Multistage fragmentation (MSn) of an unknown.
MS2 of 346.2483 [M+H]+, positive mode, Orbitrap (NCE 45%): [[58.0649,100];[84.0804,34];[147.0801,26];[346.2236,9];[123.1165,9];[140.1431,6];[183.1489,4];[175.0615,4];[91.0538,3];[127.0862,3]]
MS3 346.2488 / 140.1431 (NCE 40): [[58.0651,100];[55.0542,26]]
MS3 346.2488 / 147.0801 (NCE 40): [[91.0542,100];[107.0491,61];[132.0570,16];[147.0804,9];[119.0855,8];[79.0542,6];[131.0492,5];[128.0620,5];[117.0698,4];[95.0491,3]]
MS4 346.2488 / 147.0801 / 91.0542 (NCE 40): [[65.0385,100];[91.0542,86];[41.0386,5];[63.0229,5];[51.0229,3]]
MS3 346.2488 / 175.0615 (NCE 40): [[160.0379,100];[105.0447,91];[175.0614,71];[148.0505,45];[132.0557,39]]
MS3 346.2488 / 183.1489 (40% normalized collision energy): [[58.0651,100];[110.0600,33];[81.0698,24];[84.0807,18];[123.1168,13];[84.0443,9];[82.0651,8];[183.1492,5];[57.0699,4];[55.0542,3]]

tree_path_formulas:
C20H32N3O2+, minus C11H14N2O2 gives C9H18N+
C20H32N3O2+, minus C10H21N3O gives C10H11O+, minus C3H4O gives C7H7+
C20H32N3O2+, minus C10H23N2 gives C10H9NO2+
C20H32N3O2+, minus C10H13NO gives C10H19N2O+
Q: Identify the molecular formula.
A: C20H31N3O2
Q: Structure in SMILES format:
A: CC1(C)CC(NC(=O)NC2CCCOc3ccccc32)CC(C)(C)N1
